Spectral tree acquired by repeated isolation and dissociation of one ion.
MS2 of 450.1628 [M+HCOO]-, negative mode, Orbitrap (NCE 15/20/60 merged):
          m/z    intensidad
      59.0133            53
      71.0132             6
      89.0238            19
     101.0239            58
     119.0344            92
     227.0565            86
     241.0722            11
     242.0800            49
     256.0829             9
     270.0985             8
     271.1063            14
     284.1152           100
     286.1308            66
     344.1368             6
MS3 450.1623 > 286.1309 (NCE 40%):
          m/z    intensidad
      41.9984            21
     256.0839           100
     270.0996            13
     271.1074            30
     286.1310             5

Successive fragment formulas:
C19H24N5O8- -(C5H8O6)-> C14H16N5O2-
Formula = C18H23N5O6
Np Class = Alkaloids > Pseudoalkaloids > pteridine alkaloids
Smiles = Cc1cc2nc3c(=O)[nH]c(=O)nc-3n(CC(O)C(O)C(O)CO)c2cc1N(C)C
Name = Roseoflavin
Main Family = Streptomycetaceae
